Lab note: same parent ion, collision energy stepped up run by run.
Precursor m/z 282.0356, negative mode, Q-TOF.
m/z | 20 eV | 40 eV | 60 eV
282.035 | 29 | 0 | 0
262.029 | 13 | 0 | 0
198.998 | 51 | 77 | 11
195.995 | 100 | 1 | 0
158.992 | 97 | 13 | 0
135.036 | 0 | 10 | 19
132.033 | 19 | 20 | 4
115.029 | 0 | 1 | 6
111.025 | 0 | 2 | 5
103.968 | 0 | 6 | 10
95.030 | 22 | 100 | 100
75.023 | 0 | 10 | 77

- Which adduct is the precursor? [M-H]-
- Give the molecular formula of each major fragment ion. 262.029 C11H8N3O3S-; 158.992 C6H4FO2S-; 95.030 C6H4F-; 75.023 C6H3-
- Formula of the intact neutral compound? C11H10FN3O3S
- SMILES: O=S(=O)(Nc1nnc(C2CC2)o1)c1ccccc1F
